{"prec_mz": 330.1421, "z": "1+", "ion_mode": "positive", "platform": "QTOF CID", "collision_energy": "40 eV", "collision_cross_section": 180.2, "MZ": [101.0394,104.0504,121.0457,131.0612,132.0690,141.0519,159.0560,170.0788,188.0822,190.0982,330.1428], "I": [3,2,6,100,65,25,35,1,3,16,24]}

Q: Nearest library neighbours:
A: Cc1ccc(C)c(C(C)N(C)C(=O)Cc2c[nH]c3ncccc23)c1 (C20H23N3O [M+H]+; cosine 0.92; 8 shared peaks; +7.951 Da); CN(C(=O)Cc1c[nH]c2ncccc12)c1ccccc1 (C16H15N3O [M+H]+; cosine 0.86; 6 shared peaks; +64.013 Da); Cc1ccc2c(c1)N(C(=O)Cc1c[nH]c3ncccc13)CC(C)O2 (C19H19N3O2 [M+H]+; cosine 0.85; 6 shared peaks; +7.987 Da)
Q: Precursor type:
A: [M+H]+
Q: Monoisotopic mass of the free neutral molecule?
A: 329.1340
Q: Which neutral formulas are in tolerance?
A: C13H15N9O2 (-0.1 ppm), C11H24ClN3O6 (-1.6 ppm), C18H17F2N3O (+2.6 ppm), C13H26ClFNO3P (+7.7 ppm); 46 CHNOPSFCl formulas within 10 ppm
Q: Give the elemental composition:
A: C18H17F2N3O
Q: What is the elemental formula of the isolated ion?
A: C18H18F2N3O+
Q: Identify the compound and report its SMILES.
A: CC(c1c(F)cccc1F)N(C)C(=O)Cc1c[nH]c2ncccc12
